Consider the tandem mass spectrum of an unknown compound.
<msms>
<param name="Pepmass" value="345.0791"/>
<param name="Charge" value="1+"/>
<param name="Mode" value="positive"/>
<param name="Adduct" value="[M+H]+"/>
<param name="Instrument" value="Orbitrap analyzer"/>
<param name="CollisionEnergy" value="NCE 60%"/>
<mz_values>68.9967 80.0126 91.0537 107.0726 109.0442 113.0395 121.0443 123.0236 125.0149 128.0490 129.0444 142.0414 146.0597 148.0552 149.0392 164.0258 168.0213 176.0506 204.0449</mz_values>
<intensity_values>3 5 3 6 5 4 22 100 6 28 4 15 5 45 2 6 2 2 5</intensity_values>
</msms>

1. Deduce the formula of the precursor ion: C18H15ClFN2O2+
2. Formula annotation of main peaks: 164.0258 C9H7ClN+, 148.0552 C9H7FN+, 146.0597 C9H8NO+, 142.0414 C7H9ClN+, 128.0490 C9H6N+, 125.0149 C7H6Cl+, 107.0726 C7H9N+, 80.0126 C4H2NO+
3. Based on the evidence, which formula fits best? C18H14ClFN2O2
4. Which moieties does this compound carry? amide, benzene ring, aryl fluoride, aryl chloride
5. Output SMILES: Cc1c(Cl)cccc1NC(=O)Cc1cc(-c2ccc(F)cc2)on1
